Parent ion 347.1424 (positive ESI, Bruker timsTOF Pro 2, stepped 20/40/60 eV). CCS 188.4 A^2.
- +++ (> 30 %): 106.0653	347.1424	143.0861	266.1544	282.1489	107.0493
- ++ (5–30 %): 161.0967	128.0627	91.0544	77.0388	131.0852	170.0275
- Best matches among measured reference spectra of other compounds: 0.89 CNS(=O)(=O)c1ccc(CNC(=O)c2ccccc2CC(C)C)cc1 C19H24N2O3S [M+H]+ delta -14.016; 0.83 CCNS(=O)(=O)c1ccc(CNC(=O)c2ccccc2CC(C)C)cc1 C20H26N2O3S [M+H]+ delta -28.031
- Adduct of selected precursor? [M+H]+
- Chemical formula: C18H22N2O3S
- Substructure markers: 91.0544 = benzyl/tropylium, 77.0388 = phenyl
- Write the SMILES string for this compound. O=S(N)(=O)c1ccc(CNC(=O)c2ccccc2CC(C)C)cc1
- Name: 2-(2-methylpropyl)-N-[(4-sulfamoylphenyl)methyl]benzamide
